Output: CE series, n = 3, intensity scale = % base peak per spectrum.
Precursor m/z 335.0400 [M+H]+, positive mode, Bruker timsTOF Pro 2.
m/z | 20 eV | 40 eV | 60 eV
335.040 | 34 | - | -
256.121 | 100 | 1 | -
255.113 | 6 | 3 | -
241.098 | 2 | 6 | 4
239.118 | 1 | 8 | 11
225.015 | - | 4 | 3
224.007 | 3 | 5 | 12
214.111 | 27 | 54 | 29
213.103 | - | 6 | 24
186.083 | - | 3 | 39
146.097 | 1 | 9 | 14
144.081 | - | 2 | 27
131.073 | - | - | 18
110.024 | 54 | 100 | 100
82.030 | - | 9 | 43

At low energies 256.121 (C15H16N2O2+) dominates the spectrum; 110.024 (C5H4NO2+) does so at high energies.
fragments	256.121 C15H16N2O2+; 239.118 C15H15N2O+; 224.007 C10H11BrN+; 214.111 C13H14N2O+; 213.103 C13H13N2O+; 146.097 C10H12N+; 144.081 C10H10N+; 110.024 C5H4NO2+
formula	C15H15BrN2O2
smiles	Cc1cc(Br)c2c(c1)CCCN2C(=O)c1coc(C)n1
